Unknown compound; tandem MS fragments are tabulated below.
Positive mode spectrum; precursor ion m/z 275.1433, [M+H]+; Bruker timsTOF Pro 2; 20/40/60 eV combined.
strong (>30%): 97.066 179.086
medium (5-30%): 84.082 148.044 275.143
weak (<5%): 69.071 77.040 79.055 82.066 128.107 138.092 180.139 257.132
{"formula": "C12H22N2O3S", "smiles": "CNS(=O)(=O)C1CCN(C(=O)C2CC2(C)C)CC1"}
